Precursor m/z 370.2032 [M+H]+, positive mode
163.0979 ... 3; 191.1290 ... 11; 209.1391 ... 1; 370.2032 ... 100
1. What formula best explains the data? C20H24FN5O
2. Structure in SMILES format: Cc1nc(C(=O)N2CCCc3cc(F)ccc32)nc(N2CCC(N)C2)c1C
3. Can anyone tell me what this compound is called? (3R)-1-[2-(6-fluoro-1,2,3,4-tetrahydroquinoline-1-carbonyl)-5,6-dimethylpyrimidin-4-yl]pyrrolidin-3-amine
4. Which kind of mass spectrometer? Orbitrap ID-X
5. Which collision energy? NCE 20
